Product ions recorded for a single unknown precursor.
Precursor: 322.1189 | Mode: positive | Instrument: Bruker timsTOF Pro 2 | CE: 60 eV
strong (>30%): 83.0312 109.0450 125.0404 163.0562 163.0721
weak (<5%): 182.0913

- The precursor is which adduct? [M+H]+
- Computed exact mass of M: 321.1125
- Write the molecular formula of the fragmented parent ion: C15H17FN3O4+
- m/z 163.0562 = C10H8FO+
- What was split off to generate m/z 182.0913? C7H5FO2
- Is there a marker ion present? 109.0450 = fluorobenzyl
- Which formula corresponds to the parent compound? C15H16FN3O4
- What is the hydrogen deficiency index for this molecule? 9
- Enter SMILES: C1C(=O)N(CCC(=O)NC(N)=O)C(=O)C1Cc1ccc(F)cc1
